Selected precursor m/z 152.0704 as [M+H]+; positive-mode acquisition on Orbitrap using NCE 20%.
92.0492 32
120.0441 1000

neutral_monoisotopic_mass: 151.0633
Based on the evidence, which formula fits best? C8H9NO2
Structural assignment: COC(=O)c1ccccc1N
Molecule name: Methyl anthranilate
Literature-reported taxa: Brassica rapa
